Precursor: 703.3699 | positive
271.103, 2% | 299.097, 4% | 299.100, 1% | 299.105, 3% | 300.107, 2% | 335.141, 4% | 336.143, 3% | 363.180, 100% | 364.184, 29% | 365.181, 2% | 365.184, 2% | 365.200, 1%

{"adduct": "[2M+Na]+", "formula": "C19H24N4O2", "fragments": "363.180 C19H24N4NaO2+", "groups": "amide; benzene ring", "smiles": "Cn1c(CNC(=O)CC2CCOc3ccccc32)nnc1C1CCC1", "instrument": "Bruker timsTOF Pro 2", "collision_energy": "60 eV", "ccs": "254.9"}
